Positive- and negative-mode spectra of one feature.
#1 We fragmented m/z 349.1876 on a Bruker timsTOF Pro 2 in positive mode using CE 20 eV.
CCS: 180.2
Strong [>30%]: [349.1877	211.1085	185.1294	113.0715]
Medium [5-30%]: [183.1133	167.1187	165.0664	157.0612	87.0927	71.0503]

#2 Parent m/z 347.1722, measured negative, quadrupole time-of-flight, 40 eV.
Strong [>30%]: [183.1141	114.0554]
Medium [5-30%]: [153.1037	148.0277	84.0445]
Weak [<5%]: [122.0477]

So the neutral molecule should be 348.1803 from 349.1876 as [M+H]+, 348.1795 from 347.1722 as [M-H]-.
Write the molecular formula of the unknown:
C17H24N4O4
Which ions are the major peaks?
from the [M-H]- precursor, 183.1141 C9H15N2O2-; 153.1037 C8H13N2O-; 148.0277 C7H4N2O2-; 114.0554 C5H8NO2-; 84.0445 C4H6NO-
Best-matching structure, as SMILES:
C1CCC(C(=O)N2CCN(C(=O)Nc3cc(C)cnc3OC)CC2)O1
